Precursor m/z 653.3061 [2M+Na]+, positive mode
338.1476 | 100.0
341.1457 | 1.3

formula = C17H21N3O3
rdbe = 9
instrument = Bruker timsTOF Pro 2
collision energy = stepped 20/40/60 eV
ccs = 250.8
